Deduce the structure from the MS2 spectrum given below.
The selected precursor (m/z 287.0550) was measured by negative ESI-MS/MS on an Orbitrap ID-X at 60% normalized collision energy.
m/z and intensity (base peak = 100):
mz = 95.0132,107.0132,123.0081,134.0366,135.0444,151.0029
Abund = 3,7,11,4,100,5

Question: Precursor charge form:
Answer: [M-H]-
Question: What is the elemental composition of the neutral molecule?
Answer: C15H12O6
Question: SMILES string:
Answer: O=C1CC(c2ccc(O)c(O)c2)Oc2c1ccc(O)c2O
Question: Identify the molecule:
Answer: Isookanin
